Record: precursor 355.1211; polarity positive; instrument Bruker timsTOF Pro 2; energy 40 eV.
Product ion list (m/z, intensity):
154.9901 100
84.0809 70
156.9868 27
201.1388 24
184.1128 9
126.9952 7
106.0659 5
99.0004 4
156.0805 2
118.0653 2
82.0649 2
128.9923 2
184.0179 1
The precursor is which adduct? [M+H]+. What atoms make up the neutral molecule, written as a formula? C20H19ClN2O2. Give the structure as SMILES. c12ccccc1[nH]cc2C1CCN(C(=O)c2cc(Cl)ccc2O)CC1.
